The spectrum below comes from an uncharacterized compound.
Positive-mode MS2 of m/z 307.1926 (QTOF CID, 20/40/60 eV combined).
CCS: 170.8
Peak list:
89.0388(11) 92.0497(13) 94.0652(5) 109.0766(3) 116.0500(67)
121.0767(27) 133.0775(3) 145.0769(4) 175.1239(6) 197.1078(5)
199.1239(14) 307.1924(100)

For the [M+H]+ case the neutral comes to 307.1926 - 1.0073 = 306.1853 Da.
Mass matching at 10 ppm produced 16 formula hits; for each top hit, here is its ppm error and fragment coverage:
C16H23FN4O -0.9 ppm, 97%
C19H22N4 +2.9 ppm, 95%
C16H26N4S -8.1 ppm, 91%
Parsimony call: C19H22N4 (+2.9 ppm, RDBE 11) beats C16H23FN4O, which covers the fragments equally but needs more heteroatom kinds.
Product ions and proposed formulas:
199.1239 C13H15N2+, loss of C6H8N2
197.1078 C13H13N2+, loss of C6H10N2
175.1239 C11H15N2+, loss of C8H8N2
121.0767 C7H9N2+, loss of C12H14N2
116.0500 C8H6N+, loss of C11H17N3
92.0497 C6H6N+, loss of C13H17N3
89.0388 C7H5+, loss of C12H18N4
Taken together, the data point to 3-[(3-{[(6-methylpyridin-2-yl)amino]methyl}pyrrolidin-1-yl)methyl]benzonitrile (C19H22N4; Cc1cccc(NCC2CCN(Cc3cccc(C#N)c3)C2)n1).
